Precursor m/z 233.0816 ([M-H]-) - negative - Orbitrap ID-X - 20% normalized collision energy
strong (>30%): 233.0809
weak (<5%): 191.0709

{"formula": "C13H14O4", "np_class": "Polyketides; Naphthalenes", "smiles": "CC(=O)c1c(O)cc2c(c1C)C(=O)CC(O)C2", "name": "GTRI-02"}
